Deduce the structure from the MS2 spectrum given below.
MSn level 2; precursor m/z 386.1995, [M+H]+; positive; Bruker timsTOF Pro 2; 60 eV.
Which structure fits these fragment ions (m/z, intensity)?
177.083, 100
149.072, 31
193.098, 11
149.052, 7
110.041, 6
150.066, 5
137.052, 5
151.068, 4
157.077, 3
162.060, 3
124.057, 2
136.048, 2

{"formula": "C20H24FN5O2", "groups": "amide; benzene ring; imidazole; pyrazole; aryl fluoride", "smiles": "CC1Cc2c(C(=O)NCCc3nc4c(F)cccc4n3C)nn(C)c2C(C)O1"}
